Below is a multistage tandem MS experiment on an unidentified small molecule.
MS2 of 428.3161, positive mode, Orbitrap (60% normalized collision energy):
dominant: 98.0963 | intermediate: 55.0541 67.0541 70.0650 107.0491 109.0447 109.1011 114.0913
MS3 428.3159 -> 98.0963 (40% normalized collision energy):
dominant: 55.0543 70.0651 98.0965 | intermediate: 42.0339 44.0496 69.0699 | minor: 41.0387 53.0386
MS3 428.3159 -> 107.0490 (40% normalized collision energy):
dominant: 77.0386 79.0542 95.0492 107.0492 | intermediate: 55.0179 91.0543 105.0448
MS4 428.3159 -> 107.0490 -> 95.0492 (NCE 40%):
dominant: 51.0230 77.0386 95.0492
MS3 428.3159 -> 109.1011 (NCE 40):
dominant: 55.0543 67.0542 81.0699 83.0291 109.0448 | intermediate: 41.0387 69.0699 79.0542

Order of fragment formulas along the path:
C27H42NO3+ -(C21H30O3)-> C6H12N+
C27H42NO3+ -(C20H35NO2)-> C7H7O+ -(C)-> C6H7O+
C27H42NO3+ -(C19H29NO3)-> C8H13+
adduct	[M+H]+
formula	C27H41NO3
smiles	CC1=C2CC3C(CC(=O)C4CC(O)CCC43C)C2CCC12OC1CC(C)CNC1C2C
name	Peimisine
